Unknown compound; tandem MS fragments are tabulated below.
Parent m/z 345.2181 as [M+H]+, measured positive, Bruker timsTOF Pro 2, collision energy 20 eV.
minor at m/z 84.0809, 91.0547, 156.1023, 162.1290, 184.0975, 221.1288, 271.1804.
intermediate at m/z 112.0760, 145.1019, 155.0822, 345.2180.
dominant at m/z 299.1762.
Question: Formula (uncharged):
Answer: C20H28N2O3
Question: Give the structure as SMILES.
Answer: CCOC(=O)N1CCCC(C(=O)NCC2(c3ccccc3)CCC2)C1
Question: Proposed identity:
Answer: ethyl 3-{[(1-phenylcyclobutyl)methyl]carbamoyl}piperidine-1-carboxylate
